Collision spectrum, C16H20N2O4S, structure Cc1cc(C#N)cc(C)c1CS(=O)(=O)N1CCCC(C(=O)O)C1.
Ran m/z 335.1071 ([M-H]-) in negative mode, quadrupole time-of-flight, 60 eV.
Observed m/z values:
63.962 | 23 O2S-
64.969 | 18 HO2S-
128.071 | 100 C6H10NO2-
130.068 | 4
140.051 | 14
144.083 | 22 C10H10N-
144.090 | 7
148.044 | 5 C5H10NO2S-
